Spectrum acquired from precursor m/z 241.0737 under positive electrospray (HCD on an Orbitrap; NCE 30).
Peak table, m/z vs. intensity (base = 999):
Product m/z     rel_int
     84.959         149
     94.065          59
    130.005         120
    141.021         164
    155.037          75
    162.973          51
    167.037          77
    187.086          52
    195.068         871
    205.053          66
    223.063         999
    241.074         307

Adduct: [M+H]+
Neutral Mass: 240.0666
Precursor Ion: C11H14ClN2O2+
Fragments: 223.063 C11H12ClN2O+, 195.068 C10H12ClN2+, 167.037 C8H8ClN2+, 155.037 C7H8ClN2+, 141.021 C6H6ClN2+
Neutral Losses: H2O (water) to 223.063, CH2O2 (formic acid (or H2O + CO)) to 195.068, C3H6O2 (C3H6O2 (methyl acetate or propionic acid)) to 167.037
Formula: C11H13ClN2O2
Rdbe: 6
Groups: carboxylic acid; aniline nitrogen; pyridine; piperidine; aryl chloride
Name: 1-(3-chloropyridin-2-yl)piperidine-3-carboxylic acid
Smiles: O=C(O)C1CCCN(c2ncccc2Cl)C1
